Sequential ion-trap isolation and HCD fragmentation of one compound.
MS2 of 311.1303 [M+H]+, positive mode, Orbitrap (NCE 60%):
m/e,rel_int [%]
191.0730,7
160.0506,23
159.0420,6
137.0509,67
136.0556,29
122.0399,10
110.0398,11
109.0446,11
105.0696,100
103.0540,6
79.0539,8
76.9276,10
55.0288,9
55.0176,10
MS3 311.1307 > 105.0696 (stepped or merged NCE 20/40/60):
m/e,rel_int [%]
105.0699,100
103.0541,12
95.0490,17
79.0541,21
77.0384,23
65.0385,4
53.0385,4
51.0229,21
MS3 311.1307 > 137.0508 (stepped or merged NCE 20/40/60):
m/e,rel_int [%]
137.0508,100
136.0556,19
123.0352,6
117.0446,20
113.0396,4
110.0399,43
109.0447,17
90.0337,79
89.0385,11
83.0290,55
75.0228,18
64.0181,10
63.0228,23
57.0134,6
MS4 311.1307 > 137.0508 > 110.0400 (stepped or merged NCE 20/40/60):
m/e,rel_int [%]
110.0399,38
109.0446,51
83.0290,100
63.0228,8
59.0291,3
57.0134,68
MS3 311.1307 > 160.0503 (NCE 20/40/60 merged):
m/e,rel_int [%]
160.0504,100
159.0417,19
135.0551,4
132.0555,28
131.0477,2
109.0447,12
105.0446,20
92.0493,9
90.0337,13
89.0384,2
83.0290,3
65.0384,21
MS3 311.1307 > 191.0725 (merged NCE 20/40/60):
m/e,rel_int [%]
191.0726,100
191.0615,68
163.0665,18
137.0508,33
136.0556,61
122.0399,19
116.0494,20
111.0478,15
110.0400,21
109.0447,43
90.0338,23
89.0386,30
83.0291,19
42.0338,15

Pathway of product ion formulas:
C17H16FN4O+ -(C9H7FN4O)-> C8H9+
C17H16FN4O+ -(C8H8O)-> C9H8FN4+
formula	C17H15FN4O
smiles	Cc1ccc(Cc2n[nH]c(Nc3ccccc3F)nc2=O)cc1
